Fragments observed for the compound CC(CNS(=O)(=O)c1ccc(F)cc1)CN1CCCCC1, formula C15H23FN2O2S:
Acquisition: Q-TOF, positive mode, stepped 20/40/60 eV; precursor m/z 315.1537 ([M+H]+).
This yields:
70.0653;2 (C4H8N+)
75.0231;4 (C6H3+)
86.0965;5 (C5H12N+)
95.0293;39 (C6H4F+)
98.0966;30 (C6H12N+)
123.0354;3
140.1438;5 (C9H18N+)
158.9914;27 (C6H4FO2S+)
188.0179;5 (C7H7FNO2S+)
315.1545;100 (C15H24FN2O2S+)
